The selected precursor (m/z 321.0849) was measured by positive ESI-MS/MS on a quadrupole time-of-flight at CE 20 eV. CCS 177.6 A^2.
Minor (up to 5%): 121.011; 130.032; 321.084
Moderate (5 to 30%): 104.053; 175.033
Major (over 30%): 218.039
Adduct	[M+H]+
Neutral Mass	320.0766
Formula	C14H16N4OS2
Precursor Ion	C14H17N4OS2+
Fragments	218.039 C10H8N3OS+; 175.033 C9H7N2S+; 104.053 C4H10NS+
Smiles	O=C(NCc1nnc(-c2ccccc2)s1)N1CCSCC1
